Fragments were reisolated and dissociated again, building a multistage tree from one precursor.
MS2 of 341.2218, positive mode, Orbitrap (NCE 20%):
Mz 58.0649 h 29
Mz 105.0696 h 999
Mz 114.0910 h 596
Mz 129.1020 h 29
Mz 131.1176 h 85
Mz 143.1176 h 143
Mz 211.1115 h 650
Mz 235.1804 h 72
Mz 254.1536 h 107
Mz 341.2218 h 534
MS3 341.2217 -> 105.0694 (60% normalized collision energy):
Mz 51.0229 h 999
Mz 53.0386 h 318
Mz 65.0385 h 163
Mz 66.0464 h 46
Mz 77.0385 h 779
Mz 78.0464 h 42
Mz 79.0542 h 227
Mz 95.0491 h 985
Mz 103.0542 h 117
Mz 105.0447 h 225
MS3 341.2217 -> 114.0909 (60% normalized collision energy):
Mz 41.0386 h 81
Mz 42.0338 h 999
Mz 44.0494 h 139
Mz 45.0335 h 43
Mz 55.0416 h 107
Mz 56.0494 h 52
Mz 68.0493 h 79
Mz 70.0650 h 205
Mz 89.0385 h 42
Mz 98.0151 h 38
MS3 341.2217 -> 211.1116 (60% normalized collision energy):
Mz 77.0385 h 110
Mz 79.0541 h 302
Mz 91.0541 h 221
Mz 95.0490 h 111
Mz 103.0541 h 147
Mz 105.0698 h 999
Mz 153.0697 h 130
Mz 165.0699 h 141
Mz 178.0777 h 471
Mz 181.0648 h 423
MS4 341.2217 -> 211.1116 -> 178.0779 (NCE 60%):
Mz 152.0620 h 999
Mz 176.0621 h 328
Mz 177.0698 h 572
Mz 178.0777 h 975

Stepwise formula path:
C21H29N2O2+ -(C13H20N2O2)-> C8H9+
C21H29N2O2+ -(C15H17NO)-> C6H12NO+
C21H29N2O2+ -(C6H14N2O)-> C15H15O+ -(CH5O)-> C14H10+
- Ionization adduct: [M+H]+
- Chemical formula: C21H28N2O2
- Which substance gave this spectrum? N-{2-[(4-methylbenzyl)oxy]benzyl}-2-(morpholin-4-yl)ethanamine
- Top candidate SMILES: Cc1ccc(COc2ccccc2CNCCN2CCOCC2)cc1
